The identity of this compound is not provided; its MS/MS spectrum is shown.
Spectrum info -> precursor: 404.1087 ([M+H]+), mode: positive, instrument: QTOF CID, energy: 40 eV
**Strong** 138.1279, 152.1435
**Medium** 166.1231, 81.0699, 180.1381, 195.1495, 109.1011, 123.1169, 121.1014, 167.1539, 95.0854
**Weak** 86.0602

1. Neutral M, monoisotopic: 403.1008
2. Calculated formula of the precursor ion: C18H23BrN5O+
3. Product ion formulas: 180.1381 C11H18NO+, 166.1231 C10H16NO+, 152.1435 C10H18N+, 138.1279 C9H16N+, 81.0699 C6H9+
4. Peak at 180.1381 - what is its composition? C11H18NO+
5. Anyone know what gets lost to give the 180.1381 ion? C7H5BrN4
6. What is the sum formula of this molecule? C18H22BrN5O
7. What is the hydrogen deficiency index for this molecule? 10
8. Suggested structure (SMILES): O=C(Cn1nnc(-c2ccc(Br)cc2)n1)N1CCC2CCCCC2C1
